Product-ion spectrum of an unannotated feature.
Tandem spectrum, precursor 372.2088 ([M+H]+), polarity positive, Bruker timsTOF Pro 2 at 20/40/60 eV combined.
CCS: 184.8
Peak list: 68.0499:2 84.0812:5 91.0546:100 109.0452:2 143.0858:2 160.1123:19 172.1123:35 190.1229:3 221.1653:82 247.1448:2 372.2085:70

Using [M+H]+, the arithmetic 372.2088 - 1.0073 gives 371.2015 Da for M.
Mass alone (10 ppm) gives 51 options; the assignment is C21H26FN3O2, error +1.7 ppm, RDBE 10.
Interpretation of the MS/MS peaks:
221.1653 C13H21N2O+, loss of C8H6FNO
172.1123 C12H14N+, loss of C9H13FN2O2
160.1123 C11H14N+, loss of C10H13FN2O2
91.0546 C7H7+, loss of C14H20FN3O2; benzyl/tropylium
84.0812 C5H10N+, loss of C16H17FN2O2
Fragmentation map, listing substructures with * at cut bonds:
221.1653 *N(C)CC1(O)CCN(Cc2ccccc2)C1
172.1123 *CC1(*)CCN(Cc2ccccc2)C1
160.1123 *C1(*)CCN(Cc2ccccc2)C1
91.0546 *Cc1ccccc1
The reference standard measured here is 3-[(1-benzyl-3-hydroxypyrrolidin-3-yl)methyl]-1-[(3-fluorophenyl)methyl]-3-methylurea, C21H26FN3O2, CN(CC1(O)CCN(Cc2ccccc2)C1)C(=O)NCc1cccc(F)c1.
